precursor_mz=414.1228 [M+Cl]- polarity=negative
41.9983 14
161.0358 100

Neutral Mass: 379.1532
Formula: C21H21N3O4
Smiles: COc1cccc(C2(NC(=O)CCn3c(=O)[nH]c(=O)c4ccccc43)CC2)c1
Instrument: Orbitrap ID-X
Collision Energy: 60% (normalized)
